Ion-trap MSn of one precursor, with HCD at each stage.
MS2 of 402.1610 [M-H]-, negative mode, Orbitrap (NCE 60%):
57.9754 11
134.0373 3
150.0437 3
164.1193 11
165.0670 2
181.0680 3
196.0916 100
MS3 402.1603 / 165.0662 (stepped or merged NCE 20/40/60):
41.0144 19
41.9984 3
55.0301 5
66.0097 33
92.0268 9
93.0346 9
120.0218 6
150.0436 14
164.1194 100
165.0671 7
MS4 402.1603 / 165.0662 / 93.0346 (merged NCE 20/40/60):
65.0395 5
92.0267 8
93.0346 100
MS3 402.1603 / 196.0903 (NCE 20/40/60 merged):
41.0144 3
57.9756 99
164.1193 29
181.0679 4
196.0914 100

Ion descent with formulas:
C19H24N5O3S-, minus C11H15N3OS gives C8H9N2O2-, minus C2H4N2O gives C6H5O-
C19H24N5O3S-, minus C10H10N2O3 gives C9H14N3S-
1. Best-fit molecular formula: C19H25N5O3S
2. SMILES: COc1ccc(C(=O)NNC(=O)CSc2nnc(C3CCCCC3)n2C)cc1
